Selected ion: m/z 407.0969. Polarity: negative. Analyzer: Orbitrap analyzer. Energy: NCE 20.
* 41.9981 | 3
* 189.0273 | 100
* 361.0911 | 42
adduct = [M+HCOO]-
formula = C17H13F3N4O2
fragments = 361.0911 C17H12F3N4O2-
diagnostic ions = 41.9981 = cyanate
rdbe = 12
smiles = O=C(NCCc1nnc(-c2ccccc2)o1)c1ccnc(C(F)(F)F)c1
